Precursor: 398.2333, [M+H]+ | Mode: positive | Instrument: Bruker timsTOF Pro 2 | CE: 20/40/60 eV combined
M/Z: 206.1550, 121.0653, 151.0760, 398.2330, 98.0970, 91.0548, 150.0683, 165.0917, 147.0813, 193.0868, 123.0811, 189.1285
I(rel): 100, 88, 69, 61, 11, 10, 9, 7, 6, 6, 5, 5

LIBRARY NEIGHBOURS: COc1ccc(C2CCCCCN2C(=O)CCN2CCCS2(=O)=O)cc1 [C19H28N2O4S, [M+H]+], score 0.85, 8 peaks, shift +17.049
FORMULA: C24H31NO4
FRAGMENTS: 206.1550 C13H20NO+, 151.0760 C9H11O2+, 121.0653 C8H9O+
DIAGNOSTIC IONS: 91.0548 = benzyl/tropylium
SMILES: COc1ccc(C2CCCCCN2C(=O)CCc2cc(OC)ccc2OC)cc1
